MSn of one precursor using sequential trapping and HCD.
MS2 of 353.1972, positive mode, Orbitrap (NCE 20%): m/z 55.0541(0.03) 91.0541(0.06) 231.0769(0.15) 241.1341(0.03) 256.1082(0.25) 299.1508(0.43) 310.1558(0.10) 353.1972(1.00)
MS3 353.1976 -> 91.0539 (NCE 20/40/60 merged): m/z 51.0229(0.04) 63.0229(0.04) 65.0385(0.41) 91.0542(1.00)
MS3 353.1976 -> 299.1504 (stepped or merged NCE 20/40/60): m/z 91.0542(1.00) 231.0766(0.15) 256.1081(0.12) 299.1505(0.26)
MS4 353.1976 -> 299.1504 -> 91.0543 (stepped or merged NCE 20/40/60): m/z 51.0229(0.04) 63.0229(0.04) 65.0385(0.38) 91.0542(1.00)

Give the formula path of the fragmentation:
C20H25N4O2+ -(C13H18N4O2)-> C7H7+
C20H25N4O2+ -(C4H6)-> C16H19N4O2+ -(C9H12N4O2)-> C7H7+
Precursor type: [M+H]+. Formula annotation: C20H24N4O2. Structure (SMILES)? O=C(c1cnc(OCc2ccccc2)cn1)N1CCN(CC2CC2)CC1.
